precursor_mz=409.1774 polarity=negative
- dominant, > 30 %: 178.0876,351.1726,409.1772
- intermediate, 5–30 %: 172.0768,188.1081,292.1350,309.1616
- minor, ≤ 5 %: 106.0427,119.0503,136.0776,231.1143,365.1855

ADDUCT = [M-H]-
CANDIDATE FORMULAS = C23H32ClFOS (+0.1 ppm), C23H26N2O5 (+1.2 ppm), C19H33F2O3PS (-2.3 ppm), C18H35ClN2O2S2 (+4.5 ppm), C28H26O3 (-8.6 ppm); 124 CHNOPSFCl formulas within 10 ppm
FORMULA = C23H26N2O5
FRAGMENTS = 351.1726 C21H23N2O3-; 309.1616 C19H21N2O2-; 178.0876 C10H12NO2-
SMILES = CC(=O)N1CCc2ccccc2C1CC(=O)NCCc1ccc(OCC(=O)O)cc1
NAME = 2-(4-{2-[2-(2-acetyl-1,2,3,4-tetrahydroisoquinolin-1-yl)acetamido]ethyl}phenoxy)acetic acid
INSTRUMENT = Bruker timsTOF Pro 2
COLLISION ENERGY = 20/40/60 eV combined
CCS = 194.0
